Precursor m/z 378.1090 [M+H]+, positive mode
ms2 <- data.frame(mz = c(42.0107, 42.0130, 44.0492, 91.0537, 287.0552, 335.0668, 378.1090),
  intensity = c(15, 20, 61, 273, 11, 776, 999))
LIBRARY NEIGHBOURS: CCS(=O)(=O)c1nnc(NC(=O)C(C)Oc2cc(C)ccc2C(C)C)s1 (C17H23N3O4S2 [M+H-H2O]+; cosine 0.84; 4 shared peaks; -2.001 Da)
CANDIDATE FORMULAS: C26H13F2N (+0.3 ppm), C19H21FNO2PS (+0.7 ppm), C21H19N3S2 (-0.8 ppm), C19H20ClNO5 (-3.4 ppm); 63 CHNOPSFCl formulas within 5 ppm
FORMULA: C21H19N3S2
DIAGNOSTIC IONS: 91.0537 = benzyl/tropylium
GROUPS: tertiary amine, nitrile, thioether, benzene ring, pyridine, thiophene
SMILES: CN1CCc2nc(SCc3ccccc3)c(C#N)c(-c3cccs3)c2C1
INSTRUMENT: Orbitrap ID-X
COLLISION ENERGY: 20% (normalized)
